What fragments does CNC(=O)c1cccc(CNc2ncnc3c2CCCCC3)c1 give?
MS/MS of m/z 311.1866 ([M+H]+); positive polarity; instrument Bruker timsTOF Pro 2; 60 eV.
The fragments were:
mz_array: [77.039, 79.055, 80.051, 89.039, 90.047, 91.055, 92.050, 93.058, 93.071, 104.051, 105.058, 107.073, 118.042, 118.066, 119.050, 120.082, 133.052, 134.072, 148.076, 222.103]
intensity_array: [0.11, 0.05, 0.03, 0.03, 0.03, 1.00, 0.04, 0.03, 0.05, 0.03, 0.06, 0.02, 0.03, 0.07, 0.75, 0.30, 0.04, 0.03, 0.31, 0.02]
Ion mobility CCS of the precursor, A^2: 178.7
